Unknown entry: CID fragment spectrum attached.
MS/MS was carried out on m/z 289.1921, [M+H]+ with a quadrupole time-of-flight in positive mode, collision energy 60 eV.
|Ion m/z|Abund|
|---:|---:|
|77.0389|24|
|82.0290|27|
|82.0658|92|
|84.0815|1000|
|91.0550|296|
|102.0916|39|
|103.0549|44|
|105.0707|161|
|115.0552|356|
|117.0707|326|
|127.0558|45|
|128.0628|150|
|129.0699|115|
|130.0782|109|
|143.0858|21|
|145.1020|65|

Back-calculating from [M+H]+, 289.1921 - 1.0073 yields a neutral mass of 288.1848 Da.
With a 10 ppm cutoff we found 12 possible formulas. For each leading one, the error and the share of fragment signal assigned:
C17H24N2O2 +3.6 ppm, 100%
C12H22F2N6 -8.9 ppm, 71%
C10H21FN8O +9.0 ppm, 71%
Note: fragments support C17H24N2O2 best. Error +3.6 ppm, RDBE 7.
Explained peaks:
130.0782 C10H10+, loss of C7H15N2O2
129.0699 C10H9+, loss of C7H16N2O2
128.0628 C10H8+, loss of C7H17N2O2
117.0707 C9H9+, loss of C8H16N2O2
115.0552 C9H7+, loss of C8H18N2O2
105.0707 C8H9+, loss of C9H16N2O2
91.0550 C7H7+, loss of C10H18N2O2; benzyl/tropylium
84.0815 C5H10N+, loss of C12H15NO2; tetrahydropyridinium (piperidine type)
82.0658 C5H8N+, loss of C12H17NO2
Output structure O=C(NCCC1Cc2ccccc2C1)N1CCCC(O)C1, formula C17H24N2O2.
